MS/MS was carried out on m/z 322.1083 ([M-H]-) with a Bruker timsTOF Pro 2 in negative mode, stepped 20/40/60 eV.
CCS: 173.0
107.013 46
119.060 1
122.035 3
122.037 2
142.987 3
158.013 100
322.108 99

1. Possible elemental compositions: C14H18ClN5O2 (+2.1 ppm), C14H17F4NO3 (+3.5 ppm), C13H23Cl2N3O2 (-3.6 ppm), C12H14F5N5 (-4.2 ppm); 52 CHNOPSFCl formulas within 10 ppm
2. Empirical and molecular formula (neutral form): C14H18ClN5O2
3. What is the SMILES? COc1ncc(Cl)c(NCC2CCOC2c2ccnn2C)n1
